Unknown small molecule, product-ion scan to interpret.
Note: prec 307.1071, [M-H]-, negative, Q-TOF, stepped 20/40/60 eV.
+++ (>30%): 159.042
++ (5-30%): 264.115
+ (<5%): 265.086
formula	C16H15F3N2O
smiles	CC(NC(=O)Cc1cccc(C(F)(F)F)c1)c1ccccn1
